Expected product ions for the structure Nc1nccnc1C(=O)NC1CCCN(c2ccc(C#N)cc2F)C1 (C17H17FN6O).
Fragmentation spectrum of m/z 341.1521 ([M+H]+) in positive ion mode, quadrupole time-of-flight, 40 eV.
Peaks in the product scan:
INTENSE (>30%) | 203.099
MODERATE (5-30%) | 147.036, 149.052, 161.052, 175.068
FAINT (<5%) | 94.041, 173.052, 201.083
Collision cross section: 171.2
